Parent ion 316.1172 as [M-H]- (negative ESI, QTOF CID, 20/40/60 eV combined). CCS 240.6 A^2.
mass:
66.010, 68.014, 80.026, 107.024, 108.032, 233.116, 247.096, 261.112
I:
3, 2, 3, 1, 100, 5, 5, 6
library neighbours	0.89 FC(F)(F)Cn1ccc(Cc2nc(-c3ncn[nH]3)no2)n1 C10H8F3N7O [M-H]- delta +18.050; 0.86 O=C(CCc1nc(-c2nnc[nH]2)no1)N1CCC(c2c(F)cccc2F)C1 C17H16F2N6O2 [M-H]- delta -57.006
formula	C13H15N7O3
groups	amide
name	N-{3-methyl-1-[3-(4H-1,2,4-triazol-3-yl)-1,2,4-oxadiazol-5-yl]butyl}-1,2-oxazole-3-carboxamide
smiles	CC(C)CC(NC(=O)c1ccon1)c1nc(-c2nnc[nH]2)no1
